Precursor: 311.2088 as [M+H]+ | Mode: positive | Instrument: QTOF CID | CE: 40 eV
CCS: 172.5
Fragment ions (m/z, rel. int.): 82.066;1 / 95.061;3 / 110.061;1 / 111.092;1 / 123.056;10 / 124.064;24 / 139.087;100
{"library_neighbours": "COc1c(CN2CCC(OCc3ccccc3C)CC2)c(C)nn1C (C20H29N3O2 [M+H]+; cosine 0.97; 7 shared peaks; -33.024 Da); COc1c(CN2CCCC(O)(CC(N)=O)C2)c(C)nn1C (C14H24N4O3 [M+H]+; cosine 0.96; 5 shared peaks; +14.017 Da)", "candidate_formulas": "C15H26N4O3 (+3.3 ppm), C15H26F4N2 (-5.4 ppm), C10H27ClN8O (+6.1 ppm); 14 CHNOPSFCl formulas within 10 ppm", "formula": "C15H26N4O3", "precursor_ion": "C15H27N4O3+", "fragments": "139.087 C7H11N2O+, 124.064 C6H8N2O+, 123.056 C6H7N2O+", "smiles": "C1N(Cc2c(C)nn(C)c2OC)CCCC1(O)CC(=O)NC"}
